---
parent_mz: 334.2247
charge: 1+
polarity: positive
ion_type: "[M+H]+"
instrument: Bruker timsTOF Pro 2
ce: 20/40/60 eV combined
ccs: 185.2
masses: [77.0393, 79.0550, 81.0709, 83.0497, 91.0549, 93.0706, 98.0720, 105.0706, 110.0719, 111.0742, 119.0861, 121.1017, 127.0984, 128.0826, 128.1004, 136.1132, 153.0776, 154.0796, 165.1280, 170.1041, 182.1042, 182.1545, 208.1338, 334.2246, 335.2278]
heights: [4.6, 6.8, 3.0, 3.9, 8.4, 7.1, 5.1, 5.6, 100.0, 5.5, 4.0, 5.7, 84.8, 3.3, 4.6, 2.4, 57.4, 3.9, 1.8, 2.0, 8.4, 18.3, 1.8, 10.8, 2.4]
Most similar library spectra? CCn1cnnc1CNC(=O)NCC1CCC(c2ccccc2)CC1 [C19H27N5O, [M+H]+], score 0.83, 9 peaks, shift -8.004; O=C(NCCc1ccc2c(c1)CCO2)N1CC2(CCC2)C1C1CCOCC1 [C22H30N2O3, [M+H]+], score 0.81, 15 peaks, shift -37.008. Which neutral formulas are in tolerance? C16H32ClN3O2 (-2.6 ppm), C17H27N5O2 (+2.8 ppm), C17H35NOS2 (+4.3 ppm), C14H31N5O2S (-7.3 ppm); 12 CHNOPSFCl formulas within 10 ppm. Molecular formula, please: C17H27N5O2. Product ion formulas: 182.1545 C11H20NO+, 153.0776 C6H9N4O+, 127.0984 C5H11N4+, 110.0719 C5H8N3+, 91.0549 C7H7+. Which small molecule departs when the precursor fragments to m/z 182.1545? C6H8N4O. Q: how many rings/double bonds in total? 7. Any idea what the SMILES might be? CCc1nc(CNC(=O)N2CC3(CCC3)C2C2CCOCC2)n[nH]1.
